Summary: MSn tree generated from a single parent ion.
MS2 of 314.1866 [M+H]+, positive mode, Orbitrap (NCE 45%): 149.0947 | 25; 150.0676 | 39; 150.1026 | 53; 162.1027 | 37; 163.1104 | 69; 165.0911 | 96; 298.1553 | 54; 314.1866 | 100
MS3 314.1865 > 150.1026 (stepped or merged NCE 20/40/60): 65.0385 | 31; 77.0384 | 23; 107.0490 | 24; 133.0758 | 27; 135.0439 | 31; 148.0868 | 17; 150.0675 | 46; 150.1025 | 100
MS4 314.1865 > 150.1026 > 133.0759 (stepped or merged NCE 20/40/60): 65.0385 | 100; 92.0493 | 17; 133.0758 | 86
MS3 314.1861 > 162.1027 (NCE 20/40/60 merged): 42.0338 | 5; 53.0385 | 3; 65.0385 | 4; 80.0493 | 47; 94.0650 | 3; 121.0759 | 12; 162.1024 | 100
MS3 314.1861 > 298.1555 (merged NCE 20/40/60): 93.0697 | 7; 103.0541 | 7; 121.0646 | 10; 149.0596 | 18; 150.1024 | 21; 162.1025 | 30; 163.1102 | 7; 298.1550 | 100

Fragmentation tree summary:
C18H24N3O2+ -(C10H12O2)-> C8H12N3+ -(H3N)-> C8H9N2+
C18H24N3O2+ -(C9H12O2)-> C9H12N3+
C18H24N3O2+ -(CH4)-> C17H20N3O2+
formula	C18H23N3O2
smiles	c1(NCCc2ccc(OC)c(OC)c2)nc(C)nc2c1CCC2
name	N-[2-(3,4-dimethoxyphenyl)ethyl]-2-methyl-5H,6H,7H-cyclopenta[d]pyrimidin-4-amine
